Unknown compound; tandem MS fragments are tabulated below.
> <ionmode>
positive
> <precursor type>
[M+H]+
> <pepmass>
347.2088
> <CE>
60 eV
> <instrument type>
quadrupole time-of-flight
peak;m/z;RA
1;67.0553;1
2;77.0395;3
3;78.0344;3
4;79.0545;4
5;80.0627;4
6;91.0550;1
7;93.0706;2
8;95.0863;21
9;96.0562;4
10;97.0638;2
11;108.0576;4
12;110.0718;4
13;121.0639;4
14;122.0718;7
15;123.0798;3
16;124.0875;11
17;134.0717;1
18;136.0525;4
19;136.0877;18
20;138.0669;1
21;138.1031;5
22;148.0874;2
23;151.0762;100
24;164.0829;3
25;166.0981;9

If [M+H]+ is correct, the neutral compound is 347.2088 - 1.0073 = 346.2015 Da.
Accurate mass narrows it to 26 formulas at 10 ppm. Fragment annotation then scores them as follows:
C11H26N10OS +1.0 ppm, 100%
C16H31N2O4P -1.8 ppm, 100%
C18H26N4O3 +3.0 ppm, 100%
Tied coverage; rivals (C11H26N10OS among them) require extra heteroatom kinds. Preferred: C18H26N4O3, +3.0 ppm, RDBE 8.
With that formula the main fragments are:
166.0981 C8H12N3O+, loss of C10H15NO2
151.0762 C9H11O2+, loss of C9H16N4O
138.1031 C7H12N3+, loss of C11H15NO3
136.0877 C7H10N3+, loss of C11H17NO3
124.0875 C6H10N3+, loss of C12H17NO3
122.0718 C6H8N3+, loss of C12H19NO3
95.0863 C7H11+, loss of C11H16N4O3
Fragments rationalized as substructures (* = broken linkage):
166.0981 *CC1OCCC1c1nc(C)n[nH]1
151.0762 *C(=O)c1cc(CC)c(CC)o1
124.0875 *CCC(*)c1nc(C)n[nH]1
122.0718 *CCC(*)c1nc(C)n[nH]1
These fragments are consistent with 4,5-diethyl-N-methyl-N-{[(2S,3S)-3-(3-methyl-1H-1,2,4-triazol-5-yl)oxolan-2-yl]methyl}furan-2-carboxamide, C18H26N4O3 (CCc1cc(C(=O)N(C)CC2OCCC2c2nc(C)n[nH]2)oc1CC).
